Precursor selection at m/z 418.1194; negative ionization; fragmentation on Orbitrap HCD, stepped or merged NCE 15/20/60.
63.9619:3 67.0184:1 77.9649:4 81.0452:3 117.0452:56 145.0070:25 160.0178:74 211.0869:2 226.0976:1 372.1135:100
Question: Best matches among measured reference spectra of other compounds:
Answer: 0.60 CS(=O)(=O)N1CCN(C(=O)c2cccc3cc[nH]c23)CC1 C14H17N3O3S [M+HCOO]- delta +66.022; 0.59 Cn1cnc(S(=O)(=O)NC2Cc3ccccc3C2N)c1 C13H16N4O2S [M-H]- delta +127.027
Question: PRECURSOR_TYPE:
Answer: [M+HCOO]-
Question: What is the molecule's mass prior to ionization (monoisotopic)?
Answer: 373.1209
Question: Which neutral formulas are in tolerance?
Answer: C17H19N5O3S (+0.9 ppm), C17H17ClFN7 (-1.6 ppm), C15H21FN3O5P (+2.4 ppm), C15H26Cl2FNO4 (-2.9 ppm); 48 CHNOPSFCl formulas within 5 ppm
Question: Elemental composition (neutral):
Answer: C17H19N5O3S
Question: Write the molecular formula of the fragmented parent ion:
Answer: C18H20N5O5S-
Question: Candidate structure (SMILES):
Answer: c1ccc(C#N)cc1NC(=O)C1CCN(S(=O)(=O)c2cn(C)cn2)CC1
Question: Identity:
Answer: N-(3-cyanophenyl)-1-[(1-methyl-1H-imidazol-4-yl)sulfonyl]piperidine-4-carboxamide
